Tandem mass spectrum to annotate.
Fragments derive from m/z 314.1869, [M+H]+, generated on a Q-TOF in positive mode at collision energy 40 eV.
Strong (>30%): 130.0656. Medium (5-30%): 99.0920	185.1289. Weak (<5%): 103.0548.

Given [M+H]+, one obtains M = 314.1869 - 1.0073 = 313.1796 Da.
Mass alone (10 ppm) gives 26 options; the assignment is C18H23N3O2, error +1.9 ppm, RDBE 9.
Main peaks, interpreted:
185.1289 C9H17N2O2+, loss of C9H7N
130.0656 C9H8N+, loss of C9H16N2O2
99.0920 C5H11N2+, loss of C13H13NO2
Here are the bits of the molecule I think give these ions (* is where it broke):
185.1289 *N1CCN(CC2(C(=O)O)CC2)CC1
130.0656 *Cc1cc2ccccc2[nH]1
The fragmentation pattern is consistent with O=C(O)C1(CN2CCN(Cc3cc4ccccc4[nH]3)CC2)CC1, formula C18H23N3O2.
